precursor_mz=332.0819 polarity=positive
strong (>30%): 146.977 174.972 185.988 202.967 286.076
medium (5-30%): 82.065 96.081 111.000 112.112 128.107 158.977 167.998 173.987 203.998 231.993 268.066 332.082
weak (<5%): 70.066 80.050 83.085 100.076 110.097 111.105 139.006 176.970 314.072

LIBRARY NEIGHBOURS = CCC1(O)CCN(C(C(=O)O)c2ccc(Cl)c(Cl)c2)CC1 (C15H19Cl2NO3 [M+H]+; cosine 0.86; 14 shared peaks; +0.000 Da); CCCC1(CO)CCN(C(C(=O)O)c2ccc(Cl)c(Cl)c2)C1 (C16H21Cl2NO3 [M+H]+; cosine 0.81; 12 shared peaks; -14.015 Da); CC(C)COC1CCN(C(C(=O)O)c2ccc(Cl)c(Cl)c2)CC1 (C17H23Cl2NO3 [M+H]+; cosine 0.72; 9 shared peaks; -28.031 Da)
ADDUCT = [M+H]+
NEUTRAL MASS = 331.0742
CANDIDATE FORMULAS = C15H19Cl2NO3 (+1.3 ppm), C12H15F5NO2P (-4.3 ppm), C15H6FN9 (+4.8 ppm), C15H14N3O4P (+7.3 ppm); 79 CHNOPSFCl formulas within 10 ppm
FORMULA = C15H19Cl2NO3
RDBE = 6
SMILES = C1(O)(CC)CCN(C(C(=O)O)c2cccc(Cl)c2Cl)CC1
INSTRUMENT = Bruker timsTOF Pro 2
COLLISION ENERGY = 40 eV
CCS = 171.8
